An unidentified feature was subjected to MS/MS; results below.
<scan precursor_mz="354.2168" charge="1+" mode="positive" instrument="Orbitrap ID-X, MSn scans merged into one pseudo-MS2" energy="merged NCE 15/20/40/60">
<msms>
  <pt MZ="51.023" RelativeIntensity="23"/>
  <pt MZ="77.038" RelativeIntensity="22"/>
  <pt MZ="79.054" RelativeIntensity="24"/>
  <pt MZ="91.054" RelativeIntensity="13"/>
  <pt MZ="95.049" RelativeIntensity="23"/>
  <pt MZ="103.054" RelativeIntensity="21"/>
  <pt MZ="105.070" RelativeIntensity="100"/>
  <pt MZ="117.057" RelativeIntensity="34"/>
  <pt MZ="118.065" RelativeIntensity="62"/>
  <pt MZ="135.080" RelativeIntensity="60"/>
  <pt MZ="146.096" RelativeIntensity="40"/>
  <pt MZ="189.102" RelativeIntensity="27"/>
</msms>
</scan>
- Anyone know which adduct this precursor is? [M+H]+
- Composition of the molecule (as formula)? C21H27N3O2
- Candidate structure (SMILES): COc1ccc(C)cc1CN(C)C(=O)NCC1(c2ccccn2)CCC1
